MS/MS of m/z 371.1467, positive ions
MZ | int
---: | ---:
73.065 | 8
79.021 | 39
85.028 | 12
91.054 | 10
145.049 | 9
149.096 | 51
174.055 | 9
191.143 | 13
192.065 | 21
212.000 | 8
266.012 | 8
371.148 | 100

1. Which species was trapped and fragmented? [M+Na]+
2. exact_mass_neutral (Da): 348.1573
3. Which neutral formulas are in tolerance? C19H24O6 (+0.5 ppm), C17H24ClF3N2 (-1.5 ppm), C14H25ClN4O4 (+3.0 ppm), C12H27ClF2N4OS (+3.6 ppm); 34 CHNOPSFCl formulas within 5 ppm
4. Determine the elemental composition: C19H24O6
5. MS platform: Orbitrap ID-X, MSn scans merged into one pseudo-MS2
6. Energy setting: stepped or merged NCE 20/40/45/60
